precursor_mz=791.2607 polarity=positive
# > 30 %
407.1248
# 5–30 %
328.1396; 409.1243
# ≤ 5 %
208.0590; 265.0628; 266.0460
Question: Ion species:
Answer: [2M+Na]+
Question: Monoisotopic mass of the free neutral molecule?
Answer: 384.1355
Question: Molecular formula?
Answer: C17H24N2O6S
Question: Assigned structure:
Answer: Cc1ccccc1N(CC(=O)NC1(CC(=O)O)CCOCC1)S(C)(=O)=O
Question: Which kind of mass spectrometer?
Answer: Bruker timsTOF Pro 2
Question: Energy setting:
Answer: stepped 20/40/60 eV
Question: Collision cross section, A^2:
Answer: 270.4
